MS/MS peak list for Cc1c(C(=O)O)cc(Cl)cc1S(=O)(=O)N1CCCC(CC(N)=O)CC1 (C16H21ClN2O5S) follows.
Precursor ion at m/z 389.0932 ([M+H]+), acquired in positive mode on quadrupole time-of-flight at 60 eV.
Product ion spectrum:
77.0389 0.36 C6H5+
80.0505 0.12 C5H6N+
82.0655 0.28 C5H8N+
94.0656 0.21 C6H8N+
95.0728 0.16 C6H9N+
113.0158 1.00 C6H6Cl+
141.0108 0.16 C7H6ClO+
169.0059 0.18
Ion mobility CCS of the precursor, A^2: 188.5
